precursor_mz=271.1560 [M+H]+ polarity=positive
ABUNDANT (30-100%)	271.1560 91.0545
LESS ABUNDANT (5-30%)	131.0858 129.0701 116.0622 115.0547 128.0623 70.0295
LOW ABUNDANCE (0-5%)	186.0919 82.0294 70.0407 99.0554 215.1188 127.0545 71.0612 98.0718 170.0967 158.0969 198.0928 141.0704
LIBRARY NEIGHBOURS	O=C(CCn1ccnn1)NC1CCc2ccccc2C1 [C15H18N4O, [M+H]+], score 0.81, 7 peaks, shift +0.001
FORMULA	C15H18N4O
DIAGNOSTIC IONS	91.0545 = benzyl/tropylium
GROUPS	amide; benzene ring
SMILES	CCn1nncc1C(=O)NCC1Cc2ccccc2C1
INSTRUMENT	Bruker timsTOF Pro 2
COLLISION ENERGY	20/40/60 eV combined
CCS	162.1
